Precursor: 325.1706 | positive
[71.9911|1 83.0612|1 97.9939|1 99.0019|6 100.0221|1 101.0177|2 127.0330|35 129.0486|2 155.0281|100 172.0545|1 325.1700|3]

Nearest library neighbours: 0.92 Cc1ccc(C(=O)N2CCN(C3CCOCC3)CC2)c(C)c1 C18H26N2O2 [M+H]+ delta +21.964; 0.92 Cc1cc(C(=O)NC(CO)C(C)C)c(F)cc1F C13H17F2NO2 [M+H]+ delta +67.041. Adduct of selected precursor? [M+H]+. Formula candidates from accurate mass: C16H30Cl2O2 (+3.2 ppm), C15H24N4O2S (+4.1 ppm), C10H25ClN8S (+6.7 ppm), C17H25ClN2O2 (+8.8 ppm); 31 CHNOPSFCl formulas within 10 ppm. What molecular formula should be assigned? C15H24N4O2S. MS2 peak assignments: 155.0281 C6H7N2OS+, 127.0330 C5H7N2S+, 99.0019 C3H3N2S+. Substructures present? amide; lactam; thiazole. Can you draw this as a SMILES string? CCNc1ncc(C(=O)NC2CCC(=O)NC2C(C)(C)C)s1. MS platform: Bruker timsTOF Pro 2. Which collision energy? 20/40/60 eV combined.
